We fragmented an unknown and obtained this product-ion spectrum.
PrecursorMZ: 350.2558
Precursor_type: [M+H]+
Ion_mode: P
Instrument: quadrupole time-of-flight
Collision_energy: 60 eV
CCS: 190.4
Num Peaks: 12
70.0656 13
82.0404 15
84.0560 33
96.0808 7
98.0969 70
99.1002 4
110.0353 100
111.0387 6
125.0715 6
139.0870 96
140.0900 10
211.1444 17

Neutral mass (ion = [M+H]+): 350.2558 - 1.0073 = 349.2485 Da.
Even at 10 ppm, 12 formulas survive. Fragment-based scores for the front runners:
C18H31N5O2 +2.1 ppm, 95%
C13H32ClN9 +4.6 ppm, 64%
C16H30F3N5 +9.1 ppm, 90%
With C18H31N5O2, the peak at m/z 211.1444 becomes C11H19N2O2+; with C16H30F3N5 it stays unassigned.
Result: C18H31N5O2 explains the most MS/MS signal at +2.1 ppm, RDBE 6.
Explaining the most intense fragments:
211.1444 C11H19N2O2+, loss of C7H13N3
139.0870 C7H11N2O+, loss of C11H21N3O
110.0353 C4H4N3O+, loss of C14H28N2O
98.0969 C6H12N+, loss of C12H20N4O2
84.0560 C3H6N3+, loss of C15H26N2O2
The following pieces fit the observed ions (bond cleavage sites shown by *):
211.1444 *C(=O)NC1CCN(CC2CCOC2)CC1
139.0870 *CN1CCC(NC(*)=O)CC1
110.0353 *C(=O)Nc1ccnn1*
98.0969 *CN1CCC(*)CC1
Confirmed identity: 3-(1-tert-butyl-1H-pyrazol-5-yl)-1-{1-[(oxolan-3-yl)methyl]piperidin-4-yl}urea, C18H31N5O2, CC(C)(C)n1nccc1NC(=O)NC1CCN(CC2CCOC2)CC1
